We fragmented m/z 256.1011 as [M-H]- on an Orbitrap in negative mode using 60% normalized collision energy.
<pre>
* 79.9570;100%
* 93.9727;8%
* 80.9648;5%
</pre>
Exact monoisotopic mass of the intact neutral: 257.1086. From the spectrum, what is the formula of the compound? C12H19NO3S. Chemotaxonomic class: Benzenoids > Benzene and substituted derivatives > Toluenes. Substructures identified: aniline nitrogen, sulfonic acid, benzene ring. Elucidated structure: CCN(CCCS(=O)(=O)O)c1cccc(C)c1.
